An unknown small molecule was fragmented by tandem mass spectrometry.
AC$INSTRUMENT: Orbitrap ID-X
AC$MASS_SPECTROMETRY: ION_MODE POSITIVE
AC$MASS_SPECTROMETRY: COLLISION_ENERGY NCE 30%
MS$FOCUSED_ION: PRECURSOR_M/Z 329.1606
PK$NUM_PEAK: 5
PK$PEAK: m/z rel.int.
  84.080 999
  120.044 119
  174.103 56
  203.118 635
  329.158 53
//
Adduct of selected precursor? [M+H]+. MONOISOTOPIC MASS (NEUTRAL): 328.1535. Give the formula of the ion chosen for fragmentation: C17H21N4O3+. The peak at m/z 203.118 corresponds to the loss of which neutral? C5H6N2O2. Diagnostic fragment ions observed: 84.080 = tetrahydropyridinium (piperidine type). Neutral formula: C17H20N4O3. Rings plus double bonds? 10. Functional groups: amide; methoxy; pyridine; piperidine. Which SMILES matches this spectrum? COc1nccnc1OC1CCCN(C(=O)Cc2cccnc2)C1.
